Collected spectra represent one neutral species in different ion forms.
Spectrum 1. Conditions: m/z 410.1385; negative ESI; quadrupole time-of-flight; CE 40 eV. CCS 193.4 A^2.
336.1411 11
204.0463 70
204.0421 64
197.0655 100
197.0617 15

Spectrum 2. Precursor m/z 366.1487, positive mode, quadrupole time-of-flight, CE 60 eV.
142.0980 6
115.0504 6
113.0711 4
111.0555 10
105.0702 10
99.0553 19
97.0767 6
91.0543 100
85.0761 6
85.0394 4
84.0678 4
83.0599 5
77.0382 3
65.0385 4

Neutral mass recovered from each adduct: 365.1403 from 410.1385 as [M+HCOO]-; 365.1414 from 366.1487 as [M+H]+.
Question: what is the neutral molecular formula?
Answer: C17H23N3O4S
Question: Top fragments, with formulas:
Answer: from the [M+H]+ precursor, 142.0980 C6H12N3O+, 111.0555 C5H7N2O+, 99.0553 C4H7N2O+, 97.0767 C5H9N2+, 85.0761 C4H9N2+
Question: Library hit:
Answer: 8-(2-tert-butylbenzenesulfonyl)-octahydro-1H-[1,4]diazino[1,2-a]pyrazine-3,4-dione
Question: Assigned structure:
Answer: O=S(=O)(c1ccccc1C(C)(C)C)N1CCN2C(=O)C(=O)NCC2C1
